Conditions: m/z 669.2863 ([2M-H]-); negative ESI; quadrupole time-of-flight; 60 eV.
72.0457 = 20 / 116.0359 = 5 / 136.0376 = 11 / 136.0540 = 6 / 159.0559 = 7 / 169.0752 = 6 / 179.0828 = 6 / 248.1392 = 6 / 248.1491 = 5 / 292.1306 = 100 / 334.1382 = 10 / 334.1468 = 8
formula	C16H21N3O5
fragments	292.1306 C14H18N3O4-, 179.0828 C9H11N2O2-, 169.0752 C11H9N2-, 159.0559 C9H7N2O-, 72.0457 C3H6NO-
rdbe	8
smiles	CC(=O)N(CC(=O)O)CC1CN(C(=O)c2cncc(C)c2)CCO1
